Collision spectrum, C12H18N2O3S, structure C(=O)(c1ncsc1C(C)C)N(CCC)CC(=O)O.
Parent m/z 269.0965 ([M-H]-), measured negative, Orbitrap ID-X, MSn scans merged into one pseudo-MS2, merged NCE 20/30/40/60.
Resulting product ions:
**Big peaks [above 30% of base peak]** 152.017; 225.106; 269.096; 57.975; 111.015; 99.027; 126.038
**Mid-size peaks [5-30%]** 66.035; 124.023; 210.083; 139.010; 97.012
